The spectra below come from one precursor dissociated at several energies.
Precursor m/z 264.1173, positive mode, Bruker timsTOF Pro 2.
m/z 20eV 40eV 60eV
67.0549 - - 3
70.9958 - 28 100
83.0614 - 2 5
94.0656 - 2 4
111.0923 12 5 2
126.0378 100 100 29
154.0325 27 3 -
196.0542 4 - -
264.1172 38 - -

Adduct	[M+H]+
Fragments	126.0378 C6H8NS+, 111.0923 C6H11N2+
Formula	C13H17N3OS
Smiles	CCc1nc(Cc2nc(C3CCCC3)no2)cs1
